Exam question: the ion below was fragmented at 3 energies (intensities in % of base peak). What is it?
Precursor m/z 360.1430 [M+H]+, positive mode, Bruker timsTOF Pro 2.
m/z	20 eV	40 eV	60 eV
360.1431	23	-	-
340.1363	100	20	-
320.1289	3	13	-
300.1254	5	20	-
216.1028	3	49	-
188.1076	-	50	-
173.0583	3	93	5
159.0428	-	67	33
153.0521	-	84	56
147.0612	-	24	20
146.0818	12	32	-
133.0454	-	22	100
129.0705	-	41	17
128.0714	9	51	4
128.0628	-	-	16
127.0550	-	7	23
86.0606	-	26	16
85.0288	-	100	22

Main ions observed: 340.1363 C17H20F2NO4+; 320.1289 C17H19FNO4+; 300.1254 C17H18NO4+; 173.0583 C9H8F3+; 159.0428 C8H6F3+; 146.0818 C6H12NO3+; 128.0714 C6H10NO2+; 86.0606 C4H8NO+. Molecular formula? C17H20F3NO4. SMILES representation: CC(CC(=O)N1CCOC(CC(=O)O)C1)c1ccccc1C(F)(F)F.
